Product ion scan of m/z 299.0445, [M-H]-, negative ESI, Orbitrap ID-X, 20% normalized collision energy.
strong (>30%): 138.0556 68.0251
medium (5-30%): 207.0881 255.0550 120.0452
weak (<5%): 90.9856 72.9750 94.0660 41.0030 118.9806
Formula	C10H12N4O5S
Rdbe	7
Class	Amino acids, peptides, and analogues
Groups	carboxylic acid, lactam, sulfone
Name	Tazobactam
Smiles	CC1(Cn2ccnn2)C(C(=O)O)N2C(=O)CC2S1(=O)=O
